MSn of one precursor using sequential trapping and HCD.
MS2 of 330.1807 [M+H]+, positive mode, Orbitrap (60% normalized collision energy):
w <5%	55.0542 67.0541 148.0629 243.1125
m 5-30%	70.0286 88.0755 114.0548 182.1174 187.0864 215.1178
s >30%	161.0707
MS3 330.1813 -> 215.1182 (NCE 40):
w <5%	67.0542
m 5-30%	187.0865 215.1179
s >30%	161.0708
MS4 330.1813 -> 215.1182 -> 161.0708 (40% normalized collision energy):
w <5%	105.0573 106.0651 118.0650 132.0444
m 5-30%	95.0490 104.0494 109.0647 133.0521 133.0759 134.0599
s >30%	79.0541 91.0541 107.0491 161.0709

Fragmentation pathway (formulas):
C18H24N3O3+ -(C5H9NO2)-> C13H15N2O+ -(C4H6)-> C9H9N2O+
{"formula": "C18H23N3O3", "smiles": "Cc1ccc2oc(N3CCC(C(=O)N4CCOCC4)CC3)nc2c1"}
